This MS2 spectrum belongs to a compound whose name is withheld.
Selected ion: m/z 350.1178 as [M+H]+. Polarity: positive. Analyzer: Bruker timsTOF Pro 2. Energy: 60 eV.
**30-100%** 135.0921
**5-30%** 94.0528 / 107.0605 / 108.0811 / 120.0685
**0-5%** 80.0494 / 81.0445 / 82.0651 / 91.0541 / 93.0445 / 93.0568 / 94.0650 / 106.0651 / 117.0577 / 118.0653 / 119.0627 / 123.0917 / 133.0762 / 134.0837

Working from [M+H]+: M = 350.1178 - 1.0073 = 349.1105 Da.
88 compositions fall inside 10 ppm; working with C16H19N3O4S (+2.6 ppm; RDBE 9).
Fragment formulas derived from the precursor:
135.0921 C8H11N2+, loss of C8H9NO4S
120.0685 C7H8N2+, loss of C9H12NO4S
118.0653 C8H8N+, loss of C8H12N2O4S
107.0605 C6H7N2+, loss of C10H13NO4S
94.0528 C5H6N2+, loss of C11H14NO4S
Likely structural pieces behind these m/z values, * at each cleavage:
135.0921 *Cc1cn2c(n1)CCCC2
120.0685 *c1cn2c(n1)CCCC2
Answer: C16H19N3O4S, O=S(=O)(NCc1cn2c(n1)CCCC2)c1ccc2c(c1)OCCO2
